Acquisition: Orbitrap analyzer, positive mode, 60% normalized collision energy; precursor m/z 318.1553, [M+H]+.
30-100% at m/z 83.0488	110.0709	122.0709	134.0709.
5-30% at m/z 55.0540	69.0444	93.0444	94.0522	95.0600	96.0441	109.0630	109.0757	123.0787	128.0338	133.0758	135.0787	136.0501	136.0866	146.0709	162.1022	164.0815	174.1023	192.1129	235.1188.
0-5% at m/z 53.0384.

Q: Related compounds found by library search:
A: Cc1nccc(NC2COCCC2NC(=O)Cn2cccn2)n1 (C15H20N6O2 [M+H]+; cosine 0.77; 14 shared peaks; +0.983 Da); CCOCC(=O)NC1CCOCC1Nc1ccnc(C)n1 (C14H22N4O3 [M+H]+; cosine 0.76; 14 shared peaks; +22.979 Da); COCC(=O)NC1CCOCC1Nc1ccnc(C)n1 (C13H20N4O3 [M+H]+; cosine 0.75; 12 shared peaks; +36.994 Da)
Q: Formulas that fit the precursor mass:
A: C11H23F3N3O2P (+0.1 ppm), C11H24FNO8 (-1.8 ppm), C14H23NO7 (+1.8 ppm), C15H19N5O3 (-2.4 ppm), C8H24FN7OS2 (+3.9 ppm); 16 CHNOPSFCl formulas within 5 ppm
Q: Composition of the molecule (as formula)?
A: C15H19N5O3
Q: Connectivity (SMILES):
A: Cc1nccc(NC2COCCC2NC(=O)c2cc(C)on2)n1
